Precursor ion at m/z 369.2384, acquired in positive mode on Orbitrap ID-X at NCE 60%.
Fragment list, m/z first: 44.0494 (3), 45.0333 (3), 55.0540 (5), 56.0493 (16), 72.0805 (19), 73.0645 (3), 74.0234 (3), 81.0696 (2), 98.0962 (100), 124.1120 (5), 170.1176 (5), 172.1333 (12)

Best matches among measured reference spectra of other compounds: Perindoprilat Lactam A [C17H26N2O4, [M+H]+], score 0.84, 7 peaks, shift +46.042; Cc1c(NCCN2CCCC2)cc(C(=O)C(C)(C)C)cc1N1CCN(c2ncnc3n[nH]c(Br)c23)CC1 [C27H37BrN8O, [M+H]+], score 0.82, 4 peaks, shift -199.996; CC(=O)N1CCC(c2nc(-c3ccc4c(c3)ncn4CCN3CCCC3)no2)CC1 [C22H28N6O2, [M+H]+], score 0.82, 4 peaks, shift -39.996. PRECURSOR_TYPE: [M+H]+. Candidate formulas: C19H32N2O5 (0.0 ppm), C18H38FO2PS (-0.8 ppm), C13H33N6O4P (+2.8 ppm), C12H30ClFN10 (-4.4 ppm); 20 CHNOPSFCl formulas within 5 ppm. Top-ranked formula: C19H32N2O5. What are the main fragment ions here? 172.1333 C9H18NO2+, 170.1176 C9H16NO2+, 98.0962 C6H12N+, 72.0805 C4H10N+, 56.0493 C3H6N+. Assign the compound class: Carboxylic acids and derivatives / Amino acids, peptides, and analogues. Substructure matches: carboxylic acid; ester; amide; secondary amine; pyrrolidine. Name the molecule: Perindopril. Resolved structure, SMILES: CCCC(NC(C)C(=O)N1C(C(=O)O)CC2CCCCC21)C(=O)OCC.
